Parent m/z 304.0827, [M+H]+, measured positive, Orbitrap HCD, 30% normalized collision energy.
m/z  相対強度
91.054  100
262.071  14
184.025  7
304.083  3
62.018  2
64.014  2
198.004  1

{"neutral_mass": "303.0752", "candidate_formulas": "C12H14FNO7 (0.0 ppm), C16H9N5O2 (-0.7 ppm), C16H17NOS2 (+0.9 ppm); 24 CHNOPSFCl formulas within 5 ppm", "formula": "C16H17NOS2", "smiles": "CSc1cc(C)n(Cc2ccccc2)c(=S)c1C(C)=O", "name": "1-[1-benzyl-6-methyl-4-(methylsulfanyl)-2-thioxo-1,2-dihydro-3-pyridinyl]ethanone"}
